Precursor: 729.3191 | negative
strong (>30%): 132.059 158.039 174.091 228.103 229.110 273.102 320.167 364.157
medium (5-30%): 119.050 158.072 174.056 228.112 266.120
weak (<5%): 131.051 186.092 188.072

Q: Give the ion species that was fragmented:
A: [2M-H]-
Q: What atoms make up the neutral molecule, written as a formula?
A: C22H23NO4
Q: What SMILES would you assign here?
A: c1cc(C2CC2C(=O)N2CCC(C(=O)O)C2)ccc1OCc1ccccc1
Q: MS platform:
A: Bruker timsTOF Pro 2
Q: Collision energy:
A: 60 eV
Q: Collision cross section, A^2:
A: 268.3
